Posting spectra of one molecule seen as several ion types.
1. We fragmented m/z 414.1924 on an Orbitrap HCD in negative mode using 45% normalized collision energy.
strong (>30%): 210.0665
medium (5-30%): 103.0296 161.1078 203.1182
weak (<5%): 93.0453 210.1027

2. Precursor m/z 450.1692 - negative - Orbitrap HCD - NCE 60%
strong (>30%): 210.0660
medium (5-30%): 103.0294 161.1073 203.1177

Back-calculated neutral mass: 415.1997 from 414.1924 as [M-H]-, 415.1998 from 450.1692 as [M+Cl]-.
formula: C24H25N5O2
fragments: from the [M-H]- precursor, 210.0665 C12H8N3O-; 203.1182 C12H15N2O-; 161.1078 C10H13N2-; 103.0296 C6H3N2-
smiles: CC1(C)CN(C(C)=O)c2cc(NC(=O)c3cccnc3NCc3ccncc3)ccc21
